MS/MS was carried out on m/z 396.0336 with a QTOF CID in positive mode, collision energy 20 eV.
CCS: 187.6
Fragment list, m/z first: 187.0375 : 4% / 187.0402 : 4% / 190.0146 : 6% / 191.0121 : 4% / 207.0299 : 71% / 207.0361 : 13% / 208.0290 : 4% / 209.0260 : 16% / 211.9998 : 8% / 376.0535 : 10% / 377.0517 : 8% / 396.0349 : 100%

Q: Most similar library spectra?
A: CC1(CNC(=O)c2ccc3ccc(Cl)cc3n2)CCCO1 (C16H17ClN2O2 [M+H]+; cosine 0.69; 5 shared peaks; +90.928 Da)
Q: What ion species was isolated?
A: [M+Na]+
Q: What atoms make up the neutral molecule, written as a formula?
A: C15H11ClF3N3O3
Q: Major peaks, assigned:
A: 207.0299 C8H9ClN2NaO+
Q: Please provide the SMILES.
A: CNC(=O)c1cc(NC(=O)c2ccc(C(F)(F)F)[nH]c2=O)ccc1Cl
Q: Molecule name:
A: N-[4-chloro-3-(methylcarbamoyl)phenyl]-2-oxo-6-(trifluoromethyl)-1,2-dihydropyridine-3-carboxamide
